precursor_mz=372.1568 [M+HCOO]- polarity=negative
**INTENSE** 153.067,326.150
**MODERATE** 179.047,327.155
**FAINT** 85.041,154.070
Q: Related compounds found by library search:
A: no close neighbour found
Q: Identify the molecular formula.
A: C18H21N3O3
Q: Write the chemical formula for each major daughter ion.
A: 326.150 C18H20N3O3-; 179.047 C8H7N2O3-; 153.067 C7H9N2O2-
Q: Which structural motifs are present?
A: amide; urea; benzene ring; furan
Q: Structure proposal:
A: O=C(NCCNC(=O)c1ccco1)NCC1CC1c1ccccc1
Q: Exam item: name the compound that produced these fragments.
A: N-[2-({[(2-phenylcyclopropyl)methyl]carbamoyl}amino)ethyl]furan-2-carboxamide
Q: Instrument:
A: Bruker timsTOF Pro 2
Q: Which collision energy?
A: 20 eV
Q: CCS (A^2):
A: 192.1
